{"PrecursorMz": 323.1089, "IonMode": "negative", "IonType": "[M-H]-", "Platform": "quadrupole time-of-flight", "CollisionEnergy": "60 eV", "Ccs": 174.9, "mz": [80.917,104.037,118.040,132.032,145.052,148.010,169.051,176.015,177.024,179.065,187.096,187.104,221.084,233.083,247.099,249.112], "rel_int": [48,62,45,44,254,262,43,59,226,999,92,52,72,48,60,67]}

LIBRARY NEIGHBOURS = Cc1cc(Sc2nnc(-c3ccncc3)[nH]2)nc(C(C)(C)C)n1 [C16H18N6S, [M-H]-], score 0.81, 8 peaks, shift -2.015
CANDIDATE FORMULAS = C16H16N6S (+1.4 ppm), C10H18F2N6O2S (-5.6 ppm), C18H14F2N4 (-7.6 ppm), C12H18F2N2O6 (+8.9 ppm), C9H17FN6O6 (-9.8 ppm); 59 CHNOPSFCl formulas within 10 ppm
FORMULA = C16H16N6S
GROUPS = pyridine; pyrimidine
SMILES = c1cc(-c2nnc(Sc3ncnc4c3CCCCC4)[nH]2)ccn1
